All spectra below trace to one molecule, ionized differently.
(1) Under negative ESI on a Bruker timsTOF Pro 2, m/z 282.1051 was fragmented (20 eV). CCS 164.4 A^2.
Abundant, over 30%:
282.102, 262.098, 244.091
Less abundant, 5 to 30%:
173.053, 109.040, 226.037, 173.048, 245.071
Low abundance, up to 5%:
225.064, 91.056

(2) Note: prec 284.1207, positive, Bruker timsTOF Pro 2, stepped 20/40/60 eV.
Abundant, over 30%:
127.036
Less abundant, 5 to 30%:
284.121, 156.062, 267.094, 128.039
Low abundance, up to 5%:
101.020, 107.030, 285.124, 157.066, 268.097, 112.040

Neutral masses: 283.1124 from 282.1051 as [M-H]-; 283.1134 from 284.1207 as [M+H]+.
FORMULA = C13H15F2N3O2
FRAGMENTS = from the [M-H]- precursor, 262.098 C13H13FN3O2-, 245.071 C13H10FN2O2-, 225.064 C13H9N2O2-, 109.040 C5H5N2O-
SMILES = NC(=O)C1CN(Cc2c(F)cccc2F)CC1C(N)=O
